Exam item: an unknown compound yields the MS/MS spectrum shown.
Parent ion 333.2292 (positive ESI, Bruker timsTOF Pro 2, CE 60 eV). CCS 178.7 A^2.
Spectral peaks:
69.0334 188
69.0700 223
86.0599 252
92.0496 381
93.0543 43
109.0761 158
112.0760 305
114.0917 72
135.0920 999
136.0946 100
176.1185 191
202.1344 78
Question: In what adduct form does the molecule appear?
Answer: [M+H]+
Question: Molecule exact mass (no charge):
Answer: 332.2212
Question: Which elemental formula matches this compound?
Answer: C18H28N4O2
Question: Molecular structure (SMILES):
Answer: n1c(C)cccc1NCCNC(=O)CC(C)NC(=O)C1CCCC1
